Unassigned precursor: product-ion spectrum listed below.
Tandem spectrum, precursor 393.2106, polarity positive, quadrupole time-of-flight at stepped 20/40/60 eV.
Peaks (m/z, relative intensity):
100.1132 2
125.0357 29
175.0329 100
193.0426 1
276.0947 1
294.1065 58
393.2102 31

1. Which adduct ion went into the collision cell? [M+H]+
2. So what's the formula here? C20H26F2N4O2
3. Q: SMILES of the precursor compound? CC1CCN(C(CNC(=O)c2cc(OC(F)F)n(C)n2)c2ccccc2)CC1
